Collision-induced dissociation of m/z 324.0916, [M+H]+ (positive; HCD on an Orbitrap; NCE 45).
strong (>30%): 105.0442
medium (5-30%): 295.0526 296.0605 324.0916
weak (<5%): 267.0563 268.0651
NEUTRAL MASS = 323.0841
FRAGMENTS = 296.0605 C14H10N5OS+, 295.0526 C14H9N5OS+
FORMULA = C16H13N5OS
RDBE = 13
GROUPS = benzene ring; pyridine
SMILES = CCOc1ccccc1-c1nn2c(-c3ccncc3)nnc2s1
